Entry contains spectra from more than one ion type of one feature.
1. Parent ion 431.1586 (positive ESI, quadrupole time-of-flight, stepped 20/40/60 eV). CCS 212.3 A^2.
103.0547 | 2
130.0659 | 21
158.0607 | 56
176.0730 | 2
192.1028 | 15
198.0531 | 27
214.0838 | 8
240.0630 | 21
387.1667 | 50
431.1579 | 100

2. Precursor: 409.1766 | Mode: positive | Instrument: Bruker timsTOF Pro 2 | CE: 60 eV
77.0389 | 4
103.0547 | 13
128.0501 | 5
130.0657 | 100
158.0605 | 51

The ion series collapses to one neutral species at 408.1694 from 431.1586 as [M+Na]+; 408.1693 from 409.1766 as [M+H]+.
formula: C23H24N2O5
fragments: from the [M+Na]+ precursor, 387.1667 C22H24N2NaO3+; 240.0630 C12H11NNaO3+; 198.0531 C10H9NNaO2+; 158.0607 C10H8NO+; 130.0659 C9H8N+
smiles: COc1cc2c(cc1OC)C(CC(=O)O)N(C(=O)c1cccc3c1ccn3C)CC2
